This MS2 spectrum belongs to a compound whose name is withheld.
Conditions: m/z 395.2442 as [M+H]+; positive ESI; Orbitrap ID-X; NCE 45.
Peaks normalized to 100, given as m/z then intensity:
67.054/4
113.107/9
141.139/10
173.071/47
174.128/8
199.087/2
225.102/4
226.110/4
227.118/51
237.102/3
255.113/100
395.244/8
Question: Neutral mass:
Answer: 394.2369
Question: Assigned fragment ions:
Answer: 255.113 C15H15N2O2+, 227.118 C14H15N2O+, 173.071 C10H9N2O+
Question: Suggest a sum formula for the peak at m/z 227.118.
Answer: C14H15N2O+
Question: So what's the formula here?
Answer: C23H30N4O2
Question: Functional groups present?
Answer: amide; phenol; tertiary amine; aniline nitrogen; benzene ring; pyridine; piperidine
Question: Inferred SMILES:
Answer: O=C(C1CCN(c2ccc3cccc(O)c3n2)CC1)N1CCC(N2CCCC2)C1
